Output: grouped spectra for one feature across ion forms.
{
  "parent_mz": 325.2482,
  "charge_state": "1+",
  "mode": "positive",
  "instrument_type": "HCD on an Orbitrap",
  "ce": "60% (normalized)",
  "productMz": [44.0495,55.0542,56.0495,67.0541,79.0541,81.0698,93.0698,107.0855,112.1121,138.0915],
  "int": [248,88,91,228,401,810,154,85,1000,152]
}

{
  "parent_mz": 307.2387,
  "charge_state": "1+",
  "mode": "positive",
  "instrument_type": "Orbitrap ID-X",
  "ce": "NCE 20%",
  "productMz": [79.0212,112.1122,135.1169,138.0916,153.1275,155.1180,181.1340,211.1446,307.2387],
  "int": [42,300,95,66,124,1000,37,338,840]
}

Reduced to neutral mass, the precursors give 324.2409 from 325.2482 as [M+H]+; 324.2420 from 307.2387 as [M+H-H2O]+.
Formula: C18H32N2O3
For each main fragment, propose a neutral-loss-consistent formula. from the [M+H]+ precursor, 112.1121 C7H14N+, 81.0698 C6H9+, 79.0541 C6H7+, 67.0541 C5H7+, 44.0495 C2H6N+
Q: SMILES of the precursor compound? CN(CC1(O)CCCC1)C(=O)NC1CCOC2(CCCCC2)C1
